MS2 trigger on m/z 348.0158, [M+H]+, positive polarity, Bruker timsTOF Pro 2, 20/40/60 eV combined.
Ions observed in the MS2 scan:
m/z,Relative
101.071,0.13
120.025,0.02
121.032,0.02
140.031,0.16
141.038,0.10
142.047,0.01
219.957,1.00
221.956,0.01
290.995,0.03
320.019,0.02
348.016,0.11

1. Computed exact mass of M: 347.0081
2. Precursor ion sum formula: C12H13BrF2N3O2+
3. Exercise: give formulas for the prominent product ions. 219.957 C7H5BrF2N+, 141.038 C7H5F2N+, 140.031 C7H4F2N+, 101.071 C4H9N2O+
4. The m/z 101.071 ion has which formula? C4H9N2O+
5. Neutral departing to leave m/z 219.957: C5H8N2O2
6. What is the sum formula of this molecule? C12H12BrF2N3O2
7. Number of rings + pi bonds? 7
8. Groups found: amide, lactam, aniline nitrogen, benzene ring, piperazine, aryl fluoride, aryl bromide
9. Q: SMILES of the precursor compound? O=C1CN(C(=O)CNc2c(F)cc(F)cc2Br)CCN1
